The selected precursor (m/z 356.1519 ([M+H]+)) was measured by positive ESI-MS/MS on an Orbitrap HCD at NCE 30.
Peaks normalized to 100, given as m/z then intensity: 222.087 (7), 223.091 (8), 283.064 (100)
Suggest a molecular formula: C20H22ClN3O
Give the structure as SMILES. CC(C)(C)NCc1ccc(Nc2ccnc3cc(Cl)ccc23)cc1O
Name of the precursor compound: N-tert-butyl isoquine
